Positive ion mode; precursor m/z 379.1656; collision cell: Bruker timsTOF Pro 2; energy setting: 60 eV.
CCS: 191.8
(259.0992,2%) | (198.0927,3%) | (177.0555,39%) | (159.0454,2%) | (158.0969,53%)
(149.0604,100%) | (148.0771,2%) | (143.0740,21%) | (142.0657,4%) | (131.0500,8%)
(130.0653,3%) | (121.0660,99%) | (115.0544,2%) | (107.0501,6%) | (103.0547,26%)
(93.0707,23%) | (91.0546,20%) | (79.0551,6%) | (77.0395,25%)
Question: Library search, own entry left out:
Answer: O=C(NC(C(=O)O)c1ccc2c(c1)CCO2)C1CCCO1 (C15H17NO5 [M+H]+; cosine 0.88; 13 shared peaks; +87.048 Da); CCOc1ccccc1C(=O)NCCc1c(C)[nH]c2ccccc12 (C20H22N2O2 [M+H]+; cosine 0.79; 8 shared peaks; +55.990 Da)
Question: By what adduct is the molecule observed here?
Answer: [M+H]+
Question: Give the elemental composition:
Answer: C22H22N2O4
Question: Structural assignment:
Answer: CCc1cccc2c(CC(=O)NC(C(=O)O)c3ccc4c(c3)CCO4)c[nH]c12
Question: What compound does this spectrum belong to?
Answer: 2-(2,3-dihydro-1-benzofuran-5-yl)-2-[2-(7-ethyl-1H-indol-3-yl)acetamido]acetic acid
